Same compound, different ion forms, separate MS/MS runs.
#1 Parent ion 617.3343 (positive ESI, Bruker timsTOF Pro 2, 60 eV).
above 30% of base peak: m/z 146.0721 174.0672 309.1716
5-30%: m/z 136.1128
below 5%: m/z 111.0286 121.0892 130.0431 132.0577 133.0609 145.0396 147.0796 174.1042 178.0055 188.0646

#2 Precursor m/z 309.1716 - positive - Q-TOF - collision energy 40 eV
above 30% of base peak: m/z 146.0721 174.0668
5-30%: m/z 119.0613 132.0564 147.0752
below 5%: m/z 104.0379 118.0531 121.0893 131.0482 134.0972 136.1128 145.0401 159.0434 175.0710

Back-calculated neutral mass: 308.1635 from 617.3343 as [2M+H]+; 308.1643 from 309.1716 as [M+H]+.
Formula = C18H20N4O
Fragments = from the [M+H]+ precursor, 174.0668 C9H8N3O+; 146.0721 C8H8N3+; 132.0564 C7H6N3+; 119.0613 C7H7N2+; 118.0531 C7H6N2+
Smiles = Cc1cc(C)c(NC(=O)CN(C)c2ccc(C#N)nc2)c(C)c1
